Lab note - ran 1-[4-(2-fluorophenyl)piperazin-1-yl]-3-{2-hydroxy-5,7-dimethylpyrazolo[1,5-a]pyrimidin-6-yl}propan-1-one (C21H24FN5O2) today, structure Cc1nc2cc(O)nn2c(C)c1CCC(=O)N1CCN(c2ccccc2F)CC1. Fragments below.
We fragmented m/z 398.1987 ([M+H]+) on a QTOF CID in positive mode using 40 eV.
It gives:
strong (>30%): 181.1140 176.0822
medium (5-30%): 398.1995 220.1084 218.0930 179.0983 138.0717
weak (<5%): 380.1886 192.1133 178.0961 178.0615 148.0875
